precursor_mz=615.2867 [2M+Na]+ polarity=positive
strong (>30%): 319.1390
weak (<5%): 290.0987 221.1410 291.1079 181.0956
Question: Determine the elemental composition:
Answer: C13H20N4O4
Question: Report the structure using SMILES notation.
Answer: CCOc1cc(C(=O)NCCC(=O)N2CCOCC2)n[nH]1
Question: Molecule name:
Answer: 5-ethoxy-N-[3-(morpholin-4-yl)-3-oxopropyl]-1H-pyrazole-3-carboxamide
Question: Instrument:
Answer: Bruker timsTOF Pro 2
Question: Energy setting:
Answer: 60 eV
Question: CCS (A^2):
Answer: 245.3
